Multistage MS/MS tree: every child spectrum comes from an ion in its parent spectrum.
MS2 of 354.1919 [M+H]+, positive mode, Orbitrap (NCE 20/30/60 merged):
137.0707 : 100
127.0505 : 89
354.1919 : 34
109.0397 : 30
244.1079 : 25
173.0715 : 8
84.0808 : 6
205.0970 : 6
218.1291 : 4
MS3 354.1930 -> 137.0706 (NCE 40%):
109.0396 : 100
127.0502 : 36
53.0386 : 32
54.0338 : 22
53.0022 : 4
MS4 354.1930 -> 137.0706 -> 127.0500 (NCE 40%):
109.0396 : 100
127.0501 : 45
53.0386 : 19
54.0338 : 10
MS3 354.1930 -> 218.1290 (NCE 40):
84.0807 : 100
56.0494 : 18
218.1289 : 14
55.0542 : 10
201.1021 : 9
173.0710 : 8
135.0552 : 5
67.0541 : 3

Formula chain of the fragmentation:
C19H24N5O2+ -(C12H15N3O)-> C7H9N2O+
C19H24N5O2+ -(C7H8N2O)-> C12H16N3O+
{"formula": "C19H23N5O2", "smiles": "CCn1nc(C)cc1C(=O)N1CCC(n2c(=O)[nH]c3ccccc32)CC1"}
